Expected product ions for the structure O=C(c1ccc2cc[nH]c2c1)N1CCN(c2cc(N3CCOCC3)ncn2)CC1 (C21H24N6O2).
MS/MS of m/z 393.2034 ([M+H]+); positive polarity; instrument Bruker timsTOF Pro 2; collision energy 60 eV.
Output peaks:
[89.039 82];[116.050 931] [C8H6N+];[144.045 999] [C9H6NO+];[163.099 22] [C8H11N4+];[207.125 71] [C10H15N4O+];[213.103 65] [C13H13N2O+];[250.167 22] [C12H20N5O+]
Ion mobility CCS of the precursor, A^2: 202.8
